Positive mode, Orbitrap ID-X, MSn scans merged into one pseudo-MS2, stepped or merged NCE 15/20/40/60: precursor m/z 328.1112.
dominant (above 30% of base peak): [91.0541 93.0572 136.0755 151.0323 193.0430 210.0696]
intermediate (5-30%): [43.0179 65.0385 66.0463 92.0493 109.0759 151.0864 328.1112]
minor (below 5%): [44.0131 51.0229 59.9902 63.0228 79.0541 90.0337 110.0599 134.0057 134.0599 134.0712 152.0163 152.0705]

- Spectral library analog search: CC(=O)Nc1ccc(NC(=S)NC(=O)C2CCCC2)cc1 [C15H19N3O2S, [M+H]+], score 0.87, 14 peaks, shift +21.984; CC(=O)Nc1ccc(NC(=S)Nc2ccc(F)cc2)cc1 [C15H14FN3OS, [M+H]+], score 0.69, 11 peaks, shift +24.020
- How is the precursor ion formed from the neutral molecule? [M+H]+
- Deduce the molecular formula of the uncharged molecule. C17H17N3O2S
- Fragmentation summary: 210.0696 C9H12N3OS+, 193.0430 C9H9N2OS+, 151.0323 C7H7N2S+, 136.0755 C8H10NO+, 109.0759 C6H9N2+, 93.0572 C6H7N+, 92.0493 C6H6N+, 91.0541 C7H7+
- Structural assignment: CC(=O)Nc1cccc(NC(=S)NC(=O)Cc2ccccc2)c1
- Chemical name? N-[3-({[(phenylacetyl)amino]carbothioyl}amino)phenyl]acetamide
